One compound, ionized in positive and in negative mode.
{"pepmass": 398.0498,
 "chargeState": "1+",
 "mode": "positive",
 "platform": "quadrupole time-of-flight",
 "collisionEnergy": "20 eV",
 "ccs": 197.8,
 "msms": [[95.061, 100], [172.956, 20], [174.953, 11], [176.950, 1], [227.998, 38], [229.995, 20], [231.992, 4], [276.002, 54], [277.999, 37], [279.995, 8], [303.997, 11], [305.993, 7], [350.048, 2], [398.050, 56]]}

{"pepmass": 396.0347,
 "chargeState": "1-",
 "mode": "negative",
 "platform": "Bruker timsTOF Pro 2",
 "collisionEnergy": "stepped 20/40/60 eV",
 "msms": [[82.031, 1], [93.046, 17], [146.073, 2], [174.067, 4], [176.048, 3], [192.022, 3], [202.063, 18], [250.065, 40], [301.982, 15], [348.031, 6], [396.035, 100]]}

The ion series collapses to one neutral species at 397.0425 from 398.0498 as [M+H]+, 397.0420 from 396.0347 as [M-H]-.
- Which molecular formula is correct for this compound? C17H17Cl2N3O2S
- Which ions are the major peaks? from the [M+H]+ precursor, 303.997 C12H12Cl2NO2S+; 276.002 C11H12Cl2NOS+; 227.998 C10H8Cl2NO+; 172.956 C7H3Cl2O+; 95.061 C5H7N2+
- Common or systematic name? 2-[(2,4-dichlorophenyl)formamido]-4-(methylsulfanyl)-N-(pyridin-3-yl)butanamide
- Structure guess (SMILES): CSCCC(NC(=O)c1ccc(Cl)cc1Cl)C(=O)Nc1cccnc1
